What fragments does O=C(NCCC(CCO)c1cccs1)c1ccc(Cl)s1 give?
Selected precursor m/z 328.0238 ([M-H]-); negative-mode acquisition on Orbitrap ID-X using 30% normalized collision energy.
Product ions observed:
41.9981 : 999 CNO-
80.9800 : 64 C4HS-
116.9568 : 777 C4H2ClS-
210.0596 : 163 C10H12NO2S-
292.0478 : 35 C14H14NO2S2-
